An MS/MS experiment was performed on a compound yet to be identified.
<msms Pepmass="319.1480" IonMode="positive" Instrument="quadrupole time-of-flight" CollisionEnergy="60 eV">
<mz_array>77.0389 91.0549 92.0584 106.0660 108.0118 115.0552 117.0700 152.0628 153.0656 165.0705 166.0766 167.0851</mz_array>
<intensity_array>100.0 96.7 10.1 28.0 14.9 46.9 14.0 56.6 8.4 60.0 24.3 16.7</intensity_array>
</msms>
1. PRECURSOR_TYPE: [M+H]+
2. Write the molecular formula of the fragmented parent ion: C17H23N2O2S+
3. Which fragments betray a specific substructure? 91.0549 = benzyl/tropylium; 77.0389 = phenyl
4. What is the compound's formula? C17H22N2O2S
5. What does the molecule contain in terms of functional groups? sulfonamide, benzene ring
6. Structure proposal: c1cccc(C(CCNS(=O)(=O)N(C)C)c2ccccc2)c1
